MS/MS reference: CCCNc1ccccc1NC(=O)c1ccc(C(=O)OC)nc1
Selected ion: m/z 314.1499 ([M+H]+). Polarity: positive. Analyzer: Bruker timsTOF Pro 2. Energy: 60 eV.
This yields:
78.034 100 C5H4N+
94.066 12 C6H8N+
106.029 11 C6H4NO+
119.061 4 C7H7N2+
121.076 17 C7H9N2+
136.040 6 C7H6NO2+
169.076 5 C11H9N2+
194.072 12 C12H8N3+
Collision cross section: 180.8
